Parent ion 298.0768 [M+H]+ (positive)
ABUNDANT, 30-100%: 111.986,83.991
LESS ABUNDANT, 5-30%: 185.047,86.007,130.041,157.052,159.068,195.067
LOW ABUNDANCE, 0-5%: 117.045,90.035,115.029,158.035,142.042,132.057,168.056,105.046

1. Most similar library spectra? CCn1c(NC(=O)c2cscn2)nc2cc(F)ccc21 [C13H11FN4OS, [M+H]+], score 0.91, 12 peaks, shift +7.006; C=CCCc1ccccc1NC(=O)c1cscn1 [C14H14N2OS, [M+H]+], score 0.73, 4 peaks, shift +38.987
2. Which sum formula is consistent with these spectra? C14H11N5OS
3. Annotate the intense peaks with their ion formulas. 195.067 C11H7N4+; 185.047 C9H5N4O+; 159.068 C8H7N4+; 157.052 C8H5N4+; 111.986 C4H2NOS+; 86.007 C3H4NS+; 83.991 C3H2NS+
4. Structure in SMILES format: c1scnc1C(=O)Nc1nc2cc(C#N)ccc2n1CC
5. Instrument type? Bruker timsTOF Pro 2
6. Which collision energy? 60 eV
7. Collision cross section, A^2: 169.1
